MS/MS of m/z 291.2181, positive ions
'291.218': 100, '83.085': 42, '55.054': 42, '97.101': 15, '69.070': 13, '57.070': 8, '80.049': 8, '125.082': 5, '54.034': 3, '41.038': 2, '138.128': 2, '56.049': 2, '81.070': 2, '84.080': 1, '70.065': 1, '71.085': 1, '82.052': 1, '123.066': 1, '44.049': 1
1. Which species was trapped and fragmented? [M+H]+
2. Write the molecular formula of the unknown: C16H26N4O
3. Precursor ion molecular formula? C16H27N4O+
4. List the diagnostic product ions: 57.070 = butyl cation
5. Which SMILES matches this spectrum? CCC(C(=O)N1CCn2nncc2C1)C1CCC(C)CC1
6. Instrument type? Orbitrap ID-X, MSn scans merged into one pseudo-MS2
7. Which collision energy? merged NCE 20/40/45/60
